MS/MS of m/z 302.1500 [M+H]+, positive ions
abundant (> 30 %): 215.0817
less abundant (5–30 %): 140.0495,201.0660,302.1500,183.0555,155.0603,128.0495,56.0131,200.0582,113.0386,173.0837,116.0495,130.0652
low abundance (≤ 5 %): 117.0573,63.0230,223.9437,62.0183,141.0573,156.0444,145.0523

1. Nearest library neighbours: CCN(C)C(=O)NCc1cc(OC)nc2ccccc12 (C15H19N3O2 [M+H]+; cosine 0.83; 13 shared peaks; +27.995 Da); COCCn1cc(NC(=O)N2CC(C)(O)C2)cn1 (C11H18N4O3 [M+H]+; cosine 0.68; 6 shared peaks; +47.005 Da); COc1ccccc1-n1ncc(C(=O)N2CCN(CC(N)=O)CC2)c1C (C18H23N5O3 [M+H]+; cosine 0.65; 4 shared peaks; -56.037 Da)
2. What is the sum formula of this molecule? C16H19N3O3
3. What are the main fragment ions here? 215.0817 C12H11N2O2+, 201.0660 C11H9N2O2+, 140.0495 C10H6N+
4. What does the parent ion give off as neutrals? C4H9NO (morpholine) to 215.0817
5. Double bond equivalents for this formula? 9
6. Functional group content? methoxy, urea, benzene ring, pyridine, morpholine
7. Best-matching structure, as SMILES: COc1cc(CNC(=O)N2CCOCC2)c2ccccc2n1
8. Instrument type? Orbitrap ID-X, MSn scans merged into one pseudo-MS2
9. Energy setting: merged NCE 20/30/40/60
